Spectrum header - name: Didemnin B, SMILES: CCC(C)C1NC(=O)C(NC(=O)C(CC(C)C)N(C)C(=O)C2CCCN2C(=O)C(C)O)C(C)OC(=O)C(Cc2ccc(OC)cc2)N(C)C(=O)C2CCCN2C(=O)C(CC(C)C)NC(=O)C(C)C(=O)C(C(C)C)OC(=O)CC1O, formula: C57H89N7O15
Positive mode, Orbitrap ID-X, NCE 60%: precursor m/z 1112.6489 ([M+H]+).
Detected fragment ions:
# Big peaks, above 30% of base peak
70.0648 [C4H8N+], 142.0861 [C7H12NO2+]
# Mid-size peaks, 5-30%
135.0798, 164.1067, 170.0808 [C8H12NO3+], 138.1273
# Small peaks, below 5%
192.1021, 100.1120 [C6H14N+]
